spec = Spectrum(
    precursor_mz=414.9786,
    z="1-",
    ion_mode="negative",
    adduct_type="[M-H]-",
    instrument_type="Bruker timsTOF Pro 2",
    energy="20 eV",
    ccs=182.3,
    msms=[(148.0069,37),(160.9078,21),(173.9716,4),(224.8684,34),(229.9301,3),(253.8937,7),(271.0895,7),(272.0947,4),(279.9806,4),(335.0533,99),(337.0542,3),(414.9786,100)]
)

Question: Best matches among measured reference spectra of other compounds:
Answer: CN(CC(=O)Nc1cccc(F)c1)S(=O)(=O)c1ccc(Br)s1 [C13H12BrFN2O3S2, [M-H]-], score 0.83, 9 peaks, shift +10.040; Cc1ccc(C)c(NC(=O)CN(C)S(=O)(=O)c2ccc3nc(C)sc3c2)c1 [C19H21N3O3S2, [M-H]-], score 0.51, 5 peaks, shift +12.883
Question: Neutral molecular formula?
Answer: C15H17BrN2O3S2
Question: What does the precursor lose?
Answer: BrH (hydrogen bromide) to 335.0533
Question: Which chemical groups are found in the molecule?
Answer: amide, sulfonamide, benzene ring, thiophene, aryl bromide
Question: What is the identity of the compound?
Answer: N-(2-ethylphenyl)-2-(N-methyl-5-bromothiophene-2-sulfonamido)acetamide
Question: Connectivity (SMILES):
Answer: C(C)c1ccccc1NC(=O)CN(C)S(=O)(=O)c1ccc(Br)s1
